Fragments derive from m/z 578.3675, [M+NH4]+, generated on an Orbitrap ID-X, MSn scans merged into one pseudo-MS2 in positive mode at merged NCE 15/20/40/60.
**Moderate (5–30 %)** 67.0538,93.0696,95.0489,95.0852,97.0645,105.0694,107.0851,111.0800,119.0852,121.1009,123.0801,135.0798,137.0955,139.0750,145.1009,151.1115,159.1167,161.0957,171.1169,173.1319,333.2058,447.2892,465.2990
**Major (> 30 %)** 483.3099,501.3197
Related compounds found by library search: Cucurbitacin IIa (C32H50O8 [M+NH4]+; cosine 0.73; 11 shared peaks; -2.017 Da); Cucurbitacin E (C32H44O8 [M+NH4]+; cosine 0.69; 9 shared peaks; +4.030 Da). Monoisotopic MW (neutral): 560.3349. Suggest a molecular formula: C32H48O8. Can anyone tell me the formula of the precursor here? C32H52NO8+. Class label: Lipids and lipid-like molecules / Steroids and steroid derivatives. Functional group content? ester, ketone, alcohol, steroid-type tetracycle. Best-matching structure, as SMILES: CC(=O)OC(C)(C)C=CC(=O)C(C)(O)C1C(O)CC2(C)C3CC=C4C(CC(O)C(O)C4(C)C)C3(C)C(=O)CC12C. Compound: CUCURBITACIN Q1. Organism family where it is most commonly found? Elaeocarpaceae.
